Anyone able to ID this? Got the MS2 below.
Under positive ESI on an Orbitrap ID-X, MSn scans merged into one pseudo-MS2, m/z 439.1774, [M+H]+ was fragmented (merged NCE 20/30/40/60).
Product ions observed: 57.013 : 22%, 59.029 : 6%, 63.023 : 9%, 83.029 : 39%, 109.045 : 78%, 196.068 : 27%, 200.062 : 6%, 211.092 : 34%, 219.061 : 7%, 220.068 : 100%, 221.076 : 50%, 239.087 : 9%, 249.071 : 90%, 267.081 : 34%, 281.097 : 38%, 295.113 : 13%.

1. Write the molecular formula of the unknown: C23H23FN4O4
2. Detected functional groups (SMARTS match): ester, methoxy, benzene ring, aryl fluoride
3. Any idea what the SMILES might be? CCOc1cc(C2C(C(=O)OC)=C(C)Nc3ncnn32)ccc1OCc1ccccc1F
